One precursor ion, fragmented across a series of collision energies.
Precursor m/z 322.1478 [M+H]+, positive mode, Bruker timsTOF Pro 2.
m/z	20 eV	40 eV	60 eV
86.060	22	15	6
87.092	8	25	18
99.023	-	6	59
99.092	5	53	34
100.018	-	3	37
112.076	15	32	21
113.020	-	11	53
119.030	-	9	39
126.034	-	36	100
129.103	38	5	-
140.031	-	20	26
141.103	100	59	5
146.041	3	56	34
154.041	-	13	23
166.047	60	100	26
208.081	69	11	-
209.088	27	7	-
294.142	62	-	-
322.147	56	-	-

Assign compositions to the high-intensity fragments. 141.103 C7H13N2O+, 129.103 C6H13N2O+, 113.020 C6H3F2+, 112.076 C6H10NO+, 99.092 C5H11N2+, 87.092 C4H11N2+, 86.060 C4H8NO+. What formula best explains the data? C15H17F2N5O. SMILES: CC(=O)N1CCN(Cc2cn(-c3cc(F)ccc3F)nn2)CC1.
